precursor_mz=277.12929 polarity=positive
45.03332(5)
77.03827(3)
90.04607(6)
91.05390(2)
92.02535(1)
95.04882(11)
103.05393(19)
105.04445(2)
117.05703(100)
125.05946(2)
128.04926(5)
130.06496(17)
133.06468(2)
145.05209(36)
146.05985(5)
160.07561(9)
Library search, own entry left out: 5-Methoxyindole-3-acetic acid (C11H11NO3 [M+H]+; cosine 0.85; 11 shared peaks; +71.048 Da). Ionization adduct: [M+H]+. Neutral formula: C13H16N4O3. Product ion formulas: 95.04882 C6H7O+, 90.04607 C7H6+, 45.03332 C2H5O+. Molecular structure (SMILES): COCC(=O)NCc1cn(-c2cccc(OC)c2)nn1. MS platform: Orbitrap ID-X. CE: NCE 60%.
